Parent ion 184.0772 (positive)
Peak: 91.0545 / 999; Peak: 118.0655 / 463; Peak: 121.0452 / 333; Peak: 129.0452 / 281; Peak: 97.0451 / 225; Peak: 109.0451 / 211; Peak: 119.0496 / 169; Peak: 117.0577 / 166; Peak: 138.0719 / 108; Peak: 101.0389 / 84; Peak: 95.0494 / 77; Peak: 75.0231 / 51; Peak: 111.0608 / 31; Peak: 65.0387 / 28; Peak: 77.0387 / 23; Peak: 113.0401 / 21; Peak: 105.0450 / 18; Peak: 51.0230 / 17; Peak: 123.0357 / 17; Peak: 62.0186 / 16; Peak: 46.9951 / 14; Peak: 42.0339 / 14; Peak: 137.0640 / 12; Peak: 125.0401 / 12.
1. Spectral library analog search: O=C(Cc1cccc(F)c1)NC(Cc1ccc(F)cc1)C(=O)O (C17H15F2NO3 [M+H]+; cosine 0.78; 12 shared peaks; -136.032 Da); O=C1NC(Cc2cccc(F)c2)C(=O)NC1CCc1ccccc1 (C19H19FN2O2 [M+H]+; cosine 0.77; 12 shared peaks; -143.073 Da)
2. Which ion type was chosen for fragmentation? [M+H]+
3. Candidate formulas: C9H10FNO2 (+2.0 ppm), C6H11F2NO3 (-4.2 ppm)
4. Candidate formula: C9H10FNO2
5. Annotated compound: p-FLUOROPHENYLALANINE
6. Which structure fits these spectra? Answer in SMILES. NC(Cc1ccc(F)cc1)C(=O)O
7. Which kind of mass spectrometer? Orbitrap ID-X
8. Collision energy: NCE 60
